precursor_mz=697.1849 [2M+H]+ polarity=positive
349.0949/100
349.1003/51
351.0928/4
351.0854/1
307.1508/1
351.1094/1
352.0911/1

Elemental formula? C15H16N4O4S. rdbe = 10. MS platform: Bruker timsTOF Pro 2. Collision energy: 20 eV.
